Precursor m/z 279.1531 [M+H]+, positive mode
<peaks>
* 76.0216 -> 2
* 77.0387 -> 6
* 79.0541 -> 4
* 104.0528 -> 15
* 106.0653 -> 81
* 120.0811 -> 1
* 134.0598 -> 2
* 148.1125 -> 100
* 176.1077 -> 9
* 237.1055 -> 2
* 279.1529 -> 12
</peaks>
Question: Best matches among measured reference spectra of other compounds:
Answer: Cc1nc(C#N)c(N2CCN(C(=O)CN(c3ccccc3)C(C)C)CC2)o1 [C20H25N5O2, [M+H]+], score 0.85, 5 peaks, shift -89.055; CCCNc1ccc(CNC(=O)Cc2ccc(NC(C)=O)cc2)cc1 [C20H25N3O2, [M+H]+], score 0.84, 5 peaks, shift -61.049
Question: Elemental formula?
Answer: C15H22N2OS
Question: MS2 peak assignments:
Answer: 148.1125 C10H14N+; 106.0653 C7H8N+; 104.0528 C4H10NS+
Question: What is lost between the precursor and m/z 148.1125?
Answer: C5H9NOS
Question: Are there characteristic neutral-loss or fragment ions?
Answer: 77.0387 = phenyl
Question: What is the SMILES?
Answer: CC(C)Nc1ccc(CC(=O)N2CCSCC2)cc1
Question: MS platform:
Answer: Bruker timsTOF Pro 2
Question: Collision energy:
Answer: 20/40/60 eV combined
Question: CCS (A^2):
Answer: 172.0
